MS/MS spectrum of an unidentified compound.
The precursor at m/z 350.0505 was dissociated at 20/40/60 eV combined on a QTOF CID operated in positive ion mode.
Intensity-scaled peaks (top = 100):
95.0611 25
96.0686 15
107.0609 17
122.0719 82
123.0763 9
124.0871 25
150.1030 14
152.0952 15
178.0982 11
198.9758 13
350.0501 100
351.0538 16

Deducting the [M+H]+ adduct from the precursor gives 350.0505 - 1.0073 = 349.0432 Da.
Elemental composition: C15H16BrN3O2, +1.8 ppm, RDBE 9.
Top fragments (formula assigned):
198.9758 C8H8BrO+, loss of C7H9N3O
178.0982 C9H12N3O+, loss of C6H5BrO
150.1030 C8H12N3+, loss of C7H5BrO2
124.0871 C6H10N3+, loss of C9H7BrO2
122.0719 C6H8N3+, loss of C9H9BrO2
107.0609 C6H7N2+, loss of C9H10BrNO2
96.0686 C5H8N2+, loss of C10H9BrNO2
95.0611 C5H7N2+, loss of C10H10BrNO2
For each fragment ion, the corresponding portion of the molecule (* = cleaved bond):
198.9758 *C(C)Oc1cccc(Br)c1
178.0982 *C(C)C(=O)N1CCc2[nH]ncc2C1
124.0871 *N1CCc2[nH]ncc2C1
122.0719 *N1CCc2[nH]ncc2C1
Record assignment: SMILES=CC(Oc1cccc(Br)c1)C(=O)N1CCc2[nH]ncc2C1; formula=C15H16BrN3O2
